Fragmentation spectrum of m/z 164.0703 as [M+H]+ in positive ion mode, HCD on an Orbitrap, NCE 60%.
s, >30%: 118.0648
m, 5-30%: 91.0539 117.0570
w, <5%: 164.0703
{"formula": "C9H9NO2", "smiles": "O=C(O)C1Cc2ccncc2C1"}
